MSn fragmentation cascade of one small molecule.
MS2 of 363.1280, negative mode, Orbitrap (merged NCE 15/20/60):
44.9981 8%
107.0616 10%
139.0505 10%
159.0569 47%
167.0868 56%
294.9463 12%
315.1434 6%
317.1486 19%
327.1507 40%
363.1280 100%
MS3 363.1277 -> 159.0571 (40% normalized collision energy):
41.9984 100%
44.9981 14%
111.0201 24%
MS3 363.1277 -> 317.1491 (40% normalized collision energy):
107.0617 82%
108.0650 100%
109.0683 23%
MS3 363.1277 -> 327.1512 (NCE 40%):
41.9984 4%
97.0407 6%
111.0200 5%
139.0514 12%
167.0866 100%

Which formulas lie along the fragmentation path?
C19H21ClFN2O2- -(C13H13Cl)-> C6H8FN2O2-
C19H21ClFN2O2- -(ClH)-> C19H20FN2O2-
Which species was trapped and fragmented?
[M+Cl]-
Molecular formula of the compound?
C19H21FN2O2
Annotation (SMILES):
CC(NC(=O)C(c1ccccc1)c1ccccc1)C(=O)NCCF
